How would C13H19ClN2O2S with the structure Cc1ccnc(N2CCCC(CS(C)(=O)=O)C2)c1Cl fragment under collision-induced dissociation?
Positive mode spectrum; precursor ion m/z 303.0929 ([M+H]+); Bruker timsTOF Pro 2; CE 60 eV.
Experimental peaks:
126.011 100 C6H5ClN+
141.034 36
142.029 38
155.038 95 C7H8ClN2+
167.037 58 C8H8ClN2+
169.053 96 C8H10ClN2+
181.053 44 C9H10ClN2+
